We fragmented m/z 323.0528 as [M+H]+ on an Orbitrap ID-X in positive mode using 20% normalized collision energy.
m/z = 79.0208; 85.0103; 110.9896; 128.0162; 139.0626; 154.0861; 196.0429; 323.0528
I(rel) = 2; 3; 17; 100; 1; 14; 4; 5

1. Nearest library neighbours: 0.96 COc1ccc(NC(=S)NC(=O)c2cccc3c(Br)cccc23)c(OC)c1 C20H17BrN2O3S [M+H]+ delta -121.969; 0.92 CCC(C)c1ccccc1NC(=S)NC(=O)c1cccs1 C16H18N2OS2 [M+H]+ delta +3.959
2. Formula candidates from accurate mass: C11H15FN2O4S2 (-0.6 ppm), C11H7FN6O5 (-2.1 ppm), C14H14N2O3S2 (+2.9 ppm); 52 CHNOPSFCl formulas within 5 ppm
3. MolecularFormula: C14H14N2O3S2
4. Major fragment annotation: 196.0429 C9H10NO2S+, 154.0861 C8H12NO2+, 128.0162 C5H6NOS+, 110.9896 C5H3OS+
5. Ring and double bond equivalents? 9
6. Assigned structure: COc1ccc(NC(=S)NC(=O)c2cccs2)cc1OC
7. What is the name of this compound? N-[(3,4-dimethoxyphenyl)carbamothioyl]thiophene-2-carboxamide
